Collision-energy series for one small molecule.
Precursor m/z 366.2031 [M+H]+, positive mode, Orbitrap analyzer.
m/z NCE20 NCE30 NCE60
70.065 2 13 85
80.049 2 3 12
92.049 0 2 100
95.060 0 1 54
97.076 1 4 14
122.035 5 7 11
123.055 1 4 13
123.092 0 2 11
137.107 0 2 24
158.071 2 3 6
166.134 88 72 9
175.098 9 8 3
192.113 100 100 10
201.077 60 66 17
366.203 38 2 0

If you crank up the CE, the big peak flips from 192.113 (C10H14N3O+) to 92.049 (C6H6N+).
MS2 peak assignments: 201.077 C10H9N4O+, 192.113 C10H14N3O+, 166.134 C9H16N3+, 137.107 C8H13N2+, 123.092 C7H11N2+, 123.055 C6H7N2O+, 122.035 C5H4N3O+, 97.076 C5H9N2+
Give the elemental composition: C19H23N7O
Connectivity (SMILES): Cn1nccc1C1CCCN(C(=O)Nc2ccn(Cc3ccncc3)n2)C1
